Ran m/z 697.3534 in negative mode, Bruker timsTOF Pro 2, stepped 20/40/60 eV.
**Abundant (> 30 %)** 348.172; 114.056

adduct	[2M-H]-
formula	C18H24FN3O3
fragments	348.172 C18H23FN3O3-; 114.056 C5H8NO2-
groups	carboxylic acid; amide; tertiary amine; aniline nitrogen; benzene ring; piperazine; pyrrolidine
name	(2R)-1-{3-[4-(4-fluorophenyl)piperazin-1-yl]-3-oxopropyl}pyrrolidine-2-carboxylic acid
smiles	O=C(O)C1CCCN1CCC(=O)N1CCN(c2ccc(F)cc2)CC1
